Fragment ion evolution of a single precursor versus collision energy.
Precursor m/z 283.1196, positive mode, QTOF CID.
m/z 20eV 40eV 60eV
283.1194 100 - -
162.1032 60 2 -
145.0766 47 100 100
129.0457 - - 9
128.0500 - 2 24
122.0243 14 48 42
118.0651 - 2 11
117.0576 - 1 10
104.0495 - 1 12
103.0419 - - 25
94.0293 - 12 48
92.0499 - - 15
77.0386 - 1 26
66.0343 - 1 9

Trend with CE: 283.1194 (C15H15N4O2+) dominant early, 145.0766 (C9H9N2+) dominant late.
Adduct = [M+H]+
Formula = C15H14N4O2
Smiles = Cn1c(CNC(=O)c2ccc(O)nc2)nc2ccccc21
